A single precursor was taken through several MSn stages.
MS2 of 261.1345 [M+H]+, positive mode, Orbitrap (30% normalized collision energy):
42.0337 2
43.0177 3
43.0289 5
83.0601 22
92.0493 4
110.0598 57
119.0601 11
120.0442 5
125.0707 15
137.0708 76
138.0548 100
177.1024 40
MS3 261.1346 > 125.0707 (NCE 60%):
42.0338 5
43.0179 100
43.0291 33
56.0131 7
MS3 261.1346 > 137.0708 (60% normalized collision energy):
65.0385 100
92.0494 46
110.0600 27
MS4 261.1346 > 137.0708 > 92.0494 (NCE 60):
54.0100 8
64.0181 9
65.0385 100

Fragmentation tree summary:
C13H17N4O2+ -(C7H8N2O)-> C6H9N2O+
C13H17N4O2+ -(C6H8N2O)-> C7H9N2O+ -(CH3NO)-> C6H6N+
Formula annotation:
C13H16N4O2
Top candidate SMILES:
Cc1cccc(C(=O)NC(C)(C)c2noc(C)n2)n1
Proposed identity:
6-methyl-N-[2-(5-methyl-1,2,4-oxadiazol-3-yl)propan-2-yl]pyridine-2-carboxamide
